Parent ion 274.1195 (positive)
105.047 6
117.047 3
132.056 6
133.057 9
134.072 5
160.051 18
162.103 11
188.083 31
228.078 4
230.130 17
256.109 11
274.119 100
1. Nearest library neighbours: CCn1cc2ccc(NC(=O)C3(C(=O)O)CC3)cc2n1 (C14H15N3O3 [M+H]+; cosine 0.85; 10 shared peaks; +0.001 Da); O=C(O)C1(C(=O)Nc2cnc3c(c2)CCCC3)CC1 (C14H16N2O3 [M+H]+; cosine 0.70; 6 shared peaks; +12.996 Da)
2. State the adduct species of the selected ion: [M+H]+
3. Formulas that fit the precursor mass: C14H15N3O3 (+3.2 ppm), C9H16ClN7O (+6.4 ppm), C9H21FNO5P (-7.0 ppm), C14H18ClF2N (+9.7 ppm); 24 CHNOPSFCl formulas within 10 ppm
4. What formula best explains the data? C14H15N3O3
5. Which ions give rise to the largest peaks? 230.130 C13H16N3O+; 188.083 C10H10N3O+; 160.051 C8H6N3O+
6. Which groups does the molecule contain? carboxylic acid, amide, benzene ring, pyrazole
7. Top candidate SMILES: n1cc2ccc(NC(=O)C3(C(=O)O)CC3)cc2n1CC
8. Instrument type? Bruker timsTOF Pro 2
9. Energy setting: 20/40/60 eV combined
